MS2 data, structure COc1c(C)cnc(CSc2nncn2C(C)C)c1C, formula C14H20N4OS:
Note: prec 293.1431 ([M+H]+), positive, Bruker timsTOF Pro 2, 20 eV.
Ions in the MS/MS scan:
293.1434:35 184.0607:5 182.0638:100 150.0915:9 112.0870:10
